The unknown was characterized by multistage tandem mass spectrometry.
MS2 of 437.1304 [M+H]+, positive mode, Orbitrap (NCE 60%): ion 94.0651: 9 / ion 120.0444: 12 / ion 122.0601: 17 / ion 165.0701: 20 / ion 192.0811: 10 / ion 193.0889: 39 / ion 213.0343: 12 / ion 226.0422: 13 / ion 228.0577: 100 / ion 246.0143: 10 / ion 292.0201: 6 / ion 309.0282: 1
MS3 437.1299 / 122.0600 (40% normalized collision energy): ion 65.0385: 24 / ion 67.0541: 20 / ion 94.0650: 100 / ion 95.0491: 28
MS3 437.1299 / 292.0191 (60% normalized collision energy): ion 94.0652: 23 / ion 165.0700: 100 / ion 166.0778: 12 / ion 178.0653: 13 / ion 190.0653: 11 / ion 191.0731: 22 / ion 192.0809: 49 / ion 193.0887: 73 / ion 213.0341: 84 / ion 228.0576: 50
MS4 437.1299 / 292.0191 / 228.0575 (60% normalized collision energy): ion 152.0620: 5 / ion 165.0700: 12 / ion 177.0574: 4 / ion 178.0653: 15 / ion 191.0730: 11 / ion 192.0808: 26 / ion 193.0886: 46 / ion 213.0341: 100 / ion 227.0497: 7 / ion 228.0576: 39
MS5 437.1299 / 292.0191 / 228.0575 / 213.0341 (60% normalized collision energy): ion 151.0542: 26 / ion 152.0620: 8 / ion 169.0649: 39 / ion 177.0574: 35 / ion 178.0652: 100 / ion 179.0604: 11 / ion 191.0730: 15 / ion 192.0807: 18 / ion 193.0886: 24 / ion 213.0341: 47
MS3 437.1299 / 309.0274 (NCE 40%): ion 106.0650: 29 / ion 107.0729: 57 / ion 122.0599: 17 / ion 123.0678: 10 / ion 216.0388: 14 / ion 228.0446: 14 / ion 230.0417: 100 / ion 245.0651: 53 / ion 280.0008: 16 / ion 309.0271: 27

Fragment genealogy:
C21H26ClN2O4S+, minus C7H15NO2 gives C14H11ClNO2S+, minus O2S gives C14H11ClN+, minus CH3 gives C13H8ClN+
Molecular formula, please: C21H25ClN2O4S
Which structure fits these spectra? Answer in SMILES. CN1c2ccccc2C(NCCCCCCC(=O)O)c2ccc(Cl)cc2S1(=O)=O
Exam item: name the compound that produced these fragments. Tianeptine
